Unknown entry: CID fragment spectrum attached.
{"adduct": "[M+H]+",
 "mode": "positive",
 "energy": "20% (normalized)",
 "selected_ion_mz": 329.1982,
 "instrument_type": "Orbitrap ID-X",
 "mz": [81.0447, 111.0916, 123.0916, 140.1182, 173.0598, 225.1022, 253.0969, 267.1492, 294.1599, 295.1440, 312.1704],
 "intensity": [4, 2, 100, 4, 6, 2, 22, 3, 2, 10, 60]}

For [M+H]+ the neutral molecule weighs 329.1982 - 1.0073 = 328.1909.
Elemental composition C18H24N4O2 (+3.0 ppm, RDBE 9), picked from 14 formulas within 5 ppm.
Consistent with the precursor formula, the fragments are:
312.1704 C18H22N3O2+, loss of ammonia (H3N)
295.1440 C18H19N2O2+, loss of H6N2
267.1492 C17H19N2O+, loss of CH6N2O
253.0969 C15H13N2O2+, loss of C3H12N2
173.0598 C11H9O2+, loss of C7H16N4
140.1182 C7H14N3+, loss of C11H11NO2
123.0916 C7H11N2+, loss of C11H14N2O2
81.0447 C4H5N2+, loss of C14H20N2O2
Give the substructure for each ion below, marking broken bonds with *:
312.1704 *C1(C(=O)NCc2ccn(C(C)C)n2)CCc2c(OC)cccc21
173.0598 *C(=O)C1(*)CCc2c(OC)cccc21
140.1182 *NCc1ccn(C(C)C)n1
123.0916 *Cc1ccn(C(C)C)n1
Match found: C18H24N4O2 / c1cc(OC)c2c(c1)C(N)(C(=O)NCc1ccn(C(C)C)n1)CC2
